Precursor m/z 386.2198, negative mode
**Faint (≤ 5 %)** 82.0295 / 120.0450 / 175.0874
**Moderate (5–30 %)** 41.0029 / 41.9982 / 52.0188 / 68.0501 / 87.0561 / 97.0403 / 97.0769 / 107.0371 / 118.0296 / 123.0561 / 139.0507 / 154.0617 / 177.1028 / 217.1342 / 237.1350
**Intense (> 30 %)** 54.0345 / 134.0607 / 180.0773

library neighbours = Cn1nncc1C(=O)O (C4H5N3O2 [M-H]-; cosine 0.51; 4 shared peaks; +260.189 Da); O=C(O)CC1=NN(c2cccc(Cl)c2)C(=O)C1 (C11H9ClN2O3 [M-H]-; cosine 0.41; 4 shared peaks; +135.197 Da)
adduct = [M-H]-
formula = C20H29N5O3
rdbe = 9
groups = methoxy, tertiary amine, aniline nitrogen, benzene ring, piperazine, pyrimidine
name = urapidil
smiles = COc1ccccc1N1CCN(CCCNc2cc(=O)n(C)c(=O)n2C)CC1
instrument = Orbitrap ID-X
collision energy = 60% (normalized)
